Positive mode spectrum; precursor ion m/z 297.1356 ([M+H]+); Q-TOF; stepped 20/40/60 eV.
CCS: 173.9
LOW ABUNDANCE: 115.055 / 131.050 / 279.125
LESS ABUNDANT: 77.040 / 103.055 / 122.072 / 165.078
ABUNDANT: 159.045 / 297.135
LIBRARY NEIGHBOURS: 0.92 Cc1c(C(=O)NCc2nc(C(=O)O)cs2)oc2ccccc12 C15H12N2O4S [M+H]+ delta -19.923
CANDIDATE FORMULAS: C9H16N10S (+1.1 ppm), C16H16N4O2 (+3.4 ppm), C12H21FO7 (+4.0 ppm); 29 CHNOPSFCl formulas within 10 ppm
FORMULA: C16H16N4O2
PRECURSOR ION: C16H17N4O2+
RDBE: 11
SMILES: Cc1c(C(=O)NCc2nncn2C2CC2)oc2ccccc12
